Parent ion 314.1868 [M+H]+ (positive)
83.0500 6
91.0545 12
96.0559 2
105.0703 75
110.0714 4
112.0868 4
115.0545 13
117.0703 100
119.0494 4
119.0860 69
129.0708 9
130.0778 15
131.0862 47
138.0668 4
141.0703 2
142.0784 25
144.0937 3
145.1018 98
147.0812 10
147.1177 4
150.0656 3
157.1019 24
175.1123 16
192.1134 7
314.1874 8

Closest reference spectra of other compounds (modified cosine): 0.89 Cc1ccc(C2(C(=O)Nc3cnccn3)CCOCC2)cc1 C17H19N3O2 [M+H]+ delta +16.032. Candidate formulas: C18H23N3O2 (+1.6 ppm), C15H27ClF3N (+3.5 ppm), C12H25F2N3O4 (-5.7 ppm); 26 CHNOPSFCl formulas within 10 ppm. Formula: C18H23N3O2. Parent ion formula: C18H24N3O2+. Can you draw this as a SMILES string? CCn1cc(NC(=O)C2(c3ccc(C)cc3)CCOCC2)cn1. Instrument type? Bruker timsTOF Pro 2. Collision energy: 40 eV. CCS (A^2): 183.4.
